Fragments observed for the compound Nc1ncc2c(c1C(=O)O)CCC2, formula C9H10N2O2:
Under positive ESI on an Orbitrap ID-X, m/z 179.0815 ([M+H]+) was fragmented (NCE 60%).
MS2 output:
42.0338 42
65.0384 12
79.0540 81
92.0493 37
95.0490 18
105.0446 23
106.0649 51
116.0494 27
133.0760 100
134.0599 10
151.0866 12
161.0709 42
